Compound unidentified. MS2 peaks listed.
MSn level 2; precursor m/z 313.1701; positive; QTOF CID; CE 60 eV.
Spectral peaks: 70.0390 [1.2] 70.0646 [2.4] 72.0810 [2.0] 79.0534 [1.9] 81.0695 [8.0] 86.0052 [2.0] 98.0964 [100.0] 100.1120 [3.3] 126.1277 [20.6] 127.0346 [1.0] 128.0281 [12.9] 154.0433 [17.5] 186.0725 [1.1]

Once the [M+H]+ adduct is accounted for, M = 313.1701 - 1.0073 = 312.1628 Da.
Of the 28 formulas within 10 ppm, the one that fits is C14H24N4O2S (+2.6 ppm, RDBE 5).
Fragment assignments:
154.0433 C6H8N3S+, loss of C8H17NO2
128.0281 C4H6N3S+, loss of C10H19NO2
126.1277 C8H16N+, loss of C6H9N3O2S
100.1120 C6H14N+, loss of C8H11N3O2S
98.0964 C6H12N+, loss of C8H13N3O2S
81.0695 C6H9+, loss of C8H16N4O2S
Annotated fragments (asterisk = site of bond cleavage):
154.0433 *CCn1cnnc1SC(*)C
100.1120 *N1CCCCCC1
98.0964 *N1CCCCCC1
81.0695 *CCCCCC*
Hence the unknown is COCCn1cnnc1SC(C)C(=O)N1CCCCCC1, corresponding to C14H24N4O2S.
